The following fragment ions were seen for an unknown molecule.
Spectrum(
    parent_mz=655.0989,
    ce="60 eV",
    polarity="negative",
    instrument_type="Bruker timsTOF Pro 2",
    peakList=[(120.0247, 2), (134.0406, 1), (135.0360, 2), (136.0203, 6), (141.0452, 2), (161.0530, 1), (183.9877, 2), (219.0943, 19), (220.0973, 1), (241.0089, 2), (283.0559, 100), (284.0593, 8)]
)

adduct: [2M-H]-
formula: C13H13FN2O5S
smiles: N#Cc1ccc(S(=O)(=O)N2CCOCC2CC(=O)O)cc1F
